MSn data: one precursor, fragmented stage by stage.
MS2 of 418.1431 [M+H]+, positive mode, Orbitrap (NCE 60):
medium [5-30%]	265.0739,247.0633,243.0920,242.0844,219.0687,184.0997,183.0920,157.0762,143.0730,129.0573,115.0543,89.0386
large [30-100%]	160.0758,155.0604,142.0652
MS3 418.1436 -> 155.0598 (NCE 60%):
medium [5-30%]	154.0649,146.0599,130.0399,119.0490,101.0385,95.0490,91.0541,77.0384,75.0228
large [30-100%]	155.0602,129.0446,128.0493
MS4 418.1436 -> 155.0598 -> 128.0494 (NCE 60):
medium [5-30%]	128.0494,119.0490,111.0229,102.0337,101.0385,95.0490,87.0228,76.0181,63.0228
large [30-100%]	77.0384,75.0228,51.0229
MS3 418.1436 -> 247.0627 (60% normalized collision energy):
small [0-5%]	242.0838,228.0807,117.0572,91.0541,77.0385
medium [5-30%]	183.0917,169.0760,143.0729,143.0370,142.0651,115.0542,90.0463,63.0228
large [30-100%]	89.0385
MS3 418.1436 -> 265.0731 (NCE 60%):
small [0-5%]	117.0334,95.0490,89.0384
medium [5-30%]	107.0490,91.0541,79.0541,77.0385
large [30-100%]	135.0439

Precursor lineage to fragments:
C23H21ClN5O+ -(C13H14ClN3O)-> C10H7N2+ -(CHN)-> C9H6N+
C23H21ClN5O+ -(C10H9N3)-> C13H12ClN2O+
1. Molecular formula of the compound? C23H20ClN5O
2. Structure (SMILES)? Cc1nn(Cc2cccc(C(=O)NN=Cc3cccc4cccnc34)c2)c(C)c1Cl
